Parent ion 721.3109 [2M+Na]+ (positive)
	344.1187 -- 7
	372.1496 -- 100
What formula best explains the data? C18H21F2N3O2
Which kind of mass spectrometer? Bruker timsTOF Pro 2
Collision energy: 60 eV
CCS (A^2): 259.1
